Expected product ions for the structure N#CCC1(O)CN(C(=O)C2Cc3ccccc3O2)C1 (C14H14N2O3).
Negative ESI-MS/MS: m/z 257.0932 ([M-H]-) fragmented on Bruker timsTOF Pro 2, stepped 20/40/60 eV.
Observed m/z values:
+++ (30-100%):
111.0565 [C5H7N2O-]	119.0493 [C8H7O-]	150.0432 [C7H6N2O2-]	216.0666 [C12H10NO3-]	230.0819 [C13H12NO3-]	257.0928 [C14H13N2O3-]
++ (5-30%):
109.0408 [C5H5N2O-]	110.0252 [C5H4NO2-]	149.0342 [C7H5N2O2-]	159.0445 [C10H7O2-]	174.0557 [C10H8NO2-]	188.0709 [C11H10NO2-]
CCS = 161.5
